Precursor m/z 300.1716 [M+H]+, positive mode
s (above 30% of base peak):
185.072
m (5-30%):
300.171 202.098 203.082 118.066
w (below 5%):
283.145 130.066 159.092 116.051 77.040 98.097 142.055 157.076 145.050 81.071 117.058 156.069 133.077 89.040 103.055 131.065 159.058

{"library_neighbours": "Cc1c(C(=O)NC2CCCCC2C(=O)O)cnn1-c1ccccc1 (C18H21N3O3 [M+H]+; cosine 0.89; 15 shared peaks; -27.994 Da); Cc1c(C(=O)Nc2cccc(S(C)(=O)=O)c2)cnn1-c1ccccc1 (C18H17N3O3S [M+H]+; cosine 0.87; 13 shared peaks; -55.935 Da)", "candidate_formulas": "C10H21N9S (+0.9 ppm), C17H21N3O2 (+3.2 ppm), C12H27FNO4P (-6.2 ppm), C10H26FN5S2 (+9.9 ppm); 22 CHNOPSFCl formulas within 10 ppm", "formula": "C17H21N3O2", "diagnostic_ions": "77.040 = phenyl", "smiles": "c1(C(=O)NC2(CO)CCCC2)cnn(-c2ccccc2)c1C", "instrument": "Bruker timsTOF Pro 2", "collision_energy": "20/40/60 eV combined", "ccs": "176.3"}
